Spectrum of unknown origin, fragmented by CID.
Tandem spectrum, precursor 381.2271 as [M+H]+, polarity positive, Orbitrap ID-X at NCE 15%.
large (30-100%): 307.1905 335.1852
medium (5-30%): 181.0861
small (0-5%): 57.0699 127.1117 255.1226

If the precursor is [M+H]+, then M = 381.2271 - 1.0073 = 380.2198 Da.
22 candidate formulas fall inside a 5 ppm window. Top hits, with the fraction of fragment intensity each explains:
C21H32O6 -0.2 ppm, 100%
C17H28F4N4O -0.3 ppm, 95%
C15H25FN10O +0.4 ppm, 95%
Unlike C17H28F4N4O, C21H32O6 can explain m/z 181.0861, namely as C10H13O3+.
C21H32O6 explains the most fragment signal, so it is taken as the formula (-0.2 ppm, 6 rings plus double bonds).
What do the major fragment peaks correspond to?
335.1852 C19H27O5+, loss of ethanol (C2H6O)
307.1905 C18H27O4+, loss of C3H6O2
181.0861 C10H13O3+, loss of C11H20O3
Can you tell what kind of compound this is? Organooxygen compounds / Carbonyl compounds
The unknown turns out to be Ethyl 2-(2,3,4-trimethoxy-6-(1-octanoyl)phenyl)acetate; its formula is C21H32O6 and its SMILES is CCCCCCCC(=O)c1cc(OC)c(OC)c(OC)c1CC(=O)OCC.
